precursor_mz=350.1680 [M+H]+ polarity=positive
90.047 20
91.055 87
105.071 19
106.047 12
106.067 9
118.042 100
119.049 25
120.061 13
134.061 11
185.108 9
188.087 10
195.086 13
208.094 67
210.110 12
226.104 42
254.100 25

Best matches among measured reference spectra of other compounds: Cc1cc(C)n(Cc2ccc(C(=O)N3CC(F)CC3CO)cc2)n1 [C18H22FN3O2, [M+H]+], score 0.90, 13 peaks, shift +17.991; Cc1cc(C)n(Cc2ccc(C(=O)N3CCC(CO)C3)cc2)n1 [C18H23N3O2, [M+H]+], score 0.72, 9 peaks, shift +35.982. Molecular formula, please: C18H21F2N3O2. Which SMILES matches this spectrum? Cc1cc(C)n(Cc2ccc(C(=O)N3CC(F)(F)CC3CO)cc2)n1. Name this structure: (1-{4-[(3,5-dimethyl-1H-pyrazol-1-yl)methyl]benzoyl}-4,4-difluoropyrrolidin-2-yl)methanol. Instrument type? Bruker timsTOF Pro 2. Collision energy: 40 eV. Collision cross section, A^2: 188.8.
